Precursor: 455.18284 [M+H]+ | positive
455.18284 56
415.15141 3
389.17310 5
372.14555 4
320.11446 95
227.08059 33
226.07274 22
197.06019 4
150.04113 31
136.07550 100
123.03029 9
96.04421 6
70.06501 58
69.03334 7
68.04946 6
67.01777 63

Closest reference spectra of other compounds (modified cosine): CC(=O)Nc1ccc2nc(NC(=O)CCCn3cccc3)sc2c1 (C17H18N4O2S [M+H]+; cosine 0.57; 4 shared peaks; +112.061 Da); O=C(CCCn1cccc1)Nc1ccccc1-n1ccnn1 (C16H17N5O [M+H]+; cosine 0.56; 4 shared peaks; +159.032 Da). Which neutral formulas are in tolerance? C21H33ClF2O4S (-0.1 ppm), C25H22N6O3 (+0.5 ppm), C23H31ClO7 (-0.6 ppm); 120 CHNOPSFCl formulas within 5 ppm. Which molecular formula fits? C25H22N6O3. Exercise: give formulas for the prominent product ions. 320.11446 C17H14N5O2+, 226.07274 C11H8N5O+, 150.04113 C5H4N5O+, 136.07550 C8H10NO+, 96.04421 C5H6NO+, 70.06501 C4H8N+, 69.03334 C4H5O+, 67.01777 C4H3O+. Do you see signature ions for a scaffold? 70.06501 = pyrrolinium (proline/pyrrolidine immonium). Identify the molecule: Tirabrutinib. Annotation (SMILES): CC#CC(=O)N1CCC(n2c(=O)n(-c3ccc(Oc4ccccc4)cc3)c3c(N)ncnc32)C1. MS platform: Orbitrap ID-X. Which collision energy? NCE 20/45/60 merged.
